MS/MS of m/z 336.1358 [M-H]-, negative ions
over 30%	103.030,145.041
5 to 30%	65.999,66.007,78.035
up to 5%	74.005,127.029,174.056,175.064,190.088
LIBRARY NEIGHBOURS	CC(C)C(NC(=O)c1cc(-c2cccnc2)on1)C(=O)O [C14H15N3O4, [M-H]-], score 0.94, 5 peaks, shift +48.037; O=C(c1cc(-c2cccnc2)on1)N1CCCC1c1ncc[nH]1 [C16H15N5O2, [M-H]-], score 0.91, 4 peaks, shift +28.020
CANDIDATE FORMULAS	C19H19N3O3 (+1.3 ppm), C8H22ClF2N7O3 (-3.0 ppm), C16H26ClF2NS (-3.5 ppm), C12H16FN9O2 (+5.9 ppm), C14H17F2N7O (-9.5 ppm); 50 CHNOPSFCl formulas within 10 ppm
FORMULA	C19H19N3O3
FRAGMENTS	175.064 C10H9NO2-; 145.041 C8H5N2O-; 127.029 C8H3N2-; 78.035 C5H4N-; 65.999 C3NO-
GROUPS	amide, phenol, benzene ring, pyridine
SMILES	CC(C)(C)c1ccc(O)c(NC(=O)c2cc(-c3cccnc3)on2)c1
INSTRUMENT	Bruker timsTOF Pro 2
COLLISION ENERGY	60 eV
CCS	195.3
